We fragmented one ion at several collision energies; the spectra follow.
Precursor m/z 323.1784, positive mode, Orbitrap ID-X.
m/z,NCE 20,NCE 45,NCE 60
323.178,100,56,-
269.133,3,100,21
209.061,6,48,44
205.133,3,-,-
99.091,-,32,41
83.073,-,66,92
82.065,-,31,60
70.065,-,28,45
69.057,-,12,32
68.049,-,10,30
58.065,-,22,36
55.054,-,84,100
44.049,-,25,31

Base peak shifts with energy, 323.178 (C17H27N2O2S+) first, then 55.054 (C4H7+) at the top of the ramp.
Question: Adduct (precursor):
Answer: [M+H]+
Question: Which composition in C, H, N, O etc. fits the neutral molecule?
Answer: C17H26N2O2S
Question: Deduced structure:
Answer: C1CN(C2CCC2)CCCN1S(=O)(=O)c1ccc(C)c(C)c1
